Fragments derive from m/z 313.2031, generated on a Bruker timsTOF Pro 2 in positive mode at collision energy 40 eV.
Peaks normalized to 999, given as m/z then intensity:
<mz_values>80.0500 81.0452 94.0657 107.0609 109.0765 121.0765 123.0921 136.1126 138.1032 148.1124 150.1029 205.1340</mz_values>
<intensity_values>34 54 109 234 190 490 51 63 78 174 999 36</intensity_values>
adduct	[M+H]+
formula	C18H24N4O
fragments	150.1029 C8H12N3+, 148.1124 C10H14N+, 121.0765 C7H9N2+, 109.0765 C6H9N2+, 107.0609 C6H7N2+
rdbe	9
smiles	c1c(C)cc(C)c(NC(=O)CN2Cc3c[nH]nc3C(C)C2)c1C
